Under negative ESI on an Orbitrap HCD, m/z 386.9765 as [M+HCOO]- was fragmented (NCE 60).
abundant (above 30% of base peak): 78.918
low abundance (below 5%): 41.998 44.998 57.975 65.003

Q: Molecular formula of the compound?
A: C11H11BrN4O2S
Q: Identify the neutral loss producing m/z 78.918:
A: C12H12N4O4S
Q: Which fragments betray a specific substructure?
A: 78.918 = bromide
Q: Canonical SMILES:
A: Cc1nnc(N2CC(NC(=O)c3ccc(Br)o3)C2)s1
Q: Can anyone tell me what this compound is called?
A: 5-Bromo-N-[1-(5-methyl-1,3,4-thiadiazol-2-yl)azetidin-3-yl]furan-2-carboxamide
